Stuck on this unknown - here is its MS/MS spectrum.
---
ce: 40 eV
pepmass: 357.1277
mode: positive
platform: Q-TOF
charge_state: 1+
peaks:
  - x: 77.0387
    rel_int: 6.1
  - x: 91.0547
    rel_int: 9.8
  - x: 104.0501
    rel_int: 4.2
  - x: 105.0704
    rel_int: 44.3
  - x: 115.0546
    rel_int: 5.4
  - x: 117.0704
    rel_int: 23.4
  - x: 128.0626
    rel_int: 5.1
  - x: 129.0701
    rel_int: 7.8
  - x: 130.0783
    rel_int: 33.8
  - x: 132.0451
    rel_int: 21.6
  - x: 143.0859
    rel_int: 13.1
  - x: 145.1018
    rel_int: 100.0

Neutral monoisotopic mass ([M+H]+): 357.1277 - 1.0073 = 356.1204 Da
99 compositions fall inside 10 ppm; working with C19H20N2O3S (+2.7 ppm; RDBE 11).
Product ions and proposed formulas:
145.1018 C11H13+, loss of C8H8N2O3S
143.0859 C11H11+, loss of C8H10N2O3S
132.0451 C8H6NO+, loss of C11H15NO2S
130.0783 C10H10+, loss of C9H11N2O3S
117.0704 C9H9+, loss of C10H12N2O3S
105.0704 C8H9+, loss of C11H12N2O3S
91.0547 C7H7+, loss of C12H14N2O3S; benzyl/tropylium
Structural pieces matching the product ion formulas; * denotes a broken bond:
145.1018 *CCCC(*)c1cccc(C)c1
143.0859 *CCCC(*)c1cccc(C)c1
132.0451 *Cc1noc2ccccc12
130.0783 *CCC(*)c1cccc(C)c1
Verdict: Cc1cccc(C2CCCN2S(=O)(=O)Cc2noc3ccccc23)c1 (formula C19H20N2O3S).
